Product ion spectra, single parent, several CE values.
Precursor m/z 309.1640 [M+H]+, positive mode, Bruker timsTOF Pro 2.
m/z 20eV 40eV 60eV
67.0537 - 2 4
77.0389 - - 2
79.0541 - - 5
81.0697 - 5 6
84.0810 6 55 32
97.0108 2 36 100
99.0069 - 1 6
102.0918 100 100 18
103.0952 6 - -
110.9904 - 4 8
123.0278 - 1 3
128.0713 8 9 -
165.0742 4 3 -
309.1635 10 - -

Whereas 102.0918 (C5H12NO+) is the most intense fragment under gentle conditions, 97.0108 (C5H5S+) prevails under harsh ones.
Q: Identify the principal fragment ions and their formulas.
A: 102.0918 C5H12NO+, 97.0108 C5H5S+, 84.0810 C5H10N+
Q: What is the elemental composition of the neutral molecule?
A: C16H24N2O2S
Q: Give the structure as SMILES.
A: OCCN(C(=O)NCC1(c2cccs2)CCCC1)C1CC1
Q: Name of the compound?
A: 3-cyclopropyl-3-(2-hydroxyethyl)-1-{[1-(thiophen-2-yl)cyclopentyl]methyl}urea
